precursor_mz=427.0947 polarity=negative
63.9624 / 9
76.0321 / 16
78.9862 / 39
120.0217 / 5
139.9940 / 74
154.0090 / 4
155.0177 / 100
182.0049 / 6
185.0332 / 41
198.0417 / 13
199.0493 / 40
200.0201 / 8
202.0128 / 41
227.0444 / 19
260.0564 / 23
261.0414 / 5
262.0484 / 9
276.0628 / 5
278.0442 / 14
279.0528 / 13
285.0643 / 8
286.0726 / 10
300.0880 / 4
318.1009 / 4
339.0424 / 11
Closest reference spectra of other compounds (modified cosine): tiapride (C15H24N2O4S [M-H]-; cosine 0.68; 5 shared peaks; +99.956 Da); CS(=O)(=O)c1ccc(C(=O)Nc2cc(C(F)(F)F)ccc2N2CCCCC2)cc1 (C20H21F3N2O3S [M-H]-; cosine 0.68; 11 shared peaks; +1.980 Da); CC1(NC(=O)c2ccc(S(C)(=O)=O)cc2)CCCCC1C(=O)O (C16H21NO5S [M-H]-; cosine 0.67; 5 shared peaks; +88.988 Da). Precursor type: [M-H]-. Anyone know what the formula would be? C19H19F3N2O4S. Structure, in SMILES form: CS(=O)(=O)c1ccc(C(=O)Nc2cc(C(F)(F)F)ccc2N2CCOCC2)cc1. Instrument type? Bruker timsTOF Pro 2. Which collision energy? 60 eV. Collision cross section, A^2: 199.6.
